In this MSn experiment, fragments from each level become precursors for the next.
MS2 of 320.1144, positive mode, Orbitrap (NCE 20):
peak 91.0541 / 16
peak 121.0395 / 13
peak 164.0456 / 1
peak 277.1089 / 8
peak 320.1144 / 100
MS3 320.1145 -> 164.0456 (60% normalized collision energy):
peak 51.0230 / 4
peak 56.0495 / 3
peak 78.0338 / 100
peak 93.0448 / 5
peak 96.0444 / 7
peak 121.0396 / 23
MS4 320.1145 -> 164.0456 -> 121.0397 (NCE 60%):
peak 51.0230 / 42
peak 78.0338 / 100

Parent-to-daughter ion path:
C17H14N5O2+ -(C10H8N2)-> C7H6N3O2+ -(CHNO)-> C6H5N2O+
adduct: [M+H]+
formula: C17H13N5O2
class: Organooxygen compounds / Ethers
smiles: O=c1nc(Oc2cnn(Cc3ccccc3)c2)[nH]c2cnccc12
